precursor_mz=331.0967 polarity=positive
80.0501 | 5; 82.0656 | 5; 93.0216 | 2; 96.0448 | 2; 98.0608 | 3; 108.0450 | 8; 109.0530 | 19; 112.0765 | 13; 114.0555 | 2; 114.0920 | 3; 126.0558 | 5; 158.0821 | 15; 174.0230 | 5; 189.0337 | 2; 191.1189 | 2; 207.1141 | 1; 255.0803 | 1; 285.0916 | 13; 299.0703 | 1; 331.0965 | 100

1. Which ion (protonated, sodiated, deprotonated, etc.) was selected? [M+H]+
2. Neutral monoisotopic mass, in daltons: 330.0886
3. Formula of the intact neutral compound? C13H18N2O6S
4. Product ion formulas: 285.0916 C12H17N2O4S+, 158.0821 C7H12NO3+, 112.0765 C6H10NO+, 109.0530 C6H7NO+, 108.0450 C6H6NO+
5. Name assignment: 2-(methoxymethyl)-1-[(5-methoxypyridin-3-yl)sulfonyl]pyrrolidine-2-carboxylic acid
6. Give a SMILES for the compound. COCC1(C(=O)O)CCCN1S(=O)(=O)c1cncc(OC)c1
7. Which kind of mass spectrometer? Bruker timsTOF Pro 2
8. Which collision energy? stepped 20/40/60 eV
9. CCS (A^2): 170.4
